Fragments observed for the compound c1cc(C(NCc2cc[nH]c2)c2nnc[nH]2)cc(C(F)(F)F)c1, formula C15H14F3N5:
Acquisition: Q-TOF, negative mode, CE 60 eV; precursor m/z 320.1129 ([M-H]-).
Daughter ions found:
* 196.0379 -> 100
* 225.0512 -> 75
* 224.0434 -> 45 "C10H5F3N3-"
* 184.0376 -> 19 "C9H5F3N-"
* 145.0261 -> 17 "C7H4F3-"
* 169.0278 -> 8 "C9H4F3-"
* 95.0384 -> 6
* 68.0258 -> 6 "C2H2N3-"
* 125.0819 -> 6
* 160.0370 -> 5
* 226.0613 -> 4 "C10H7F3N3-"
* 93.0194 -> 3 "C3HN4-"
* 226.0785 -> 2
CCS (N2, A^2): 175.0
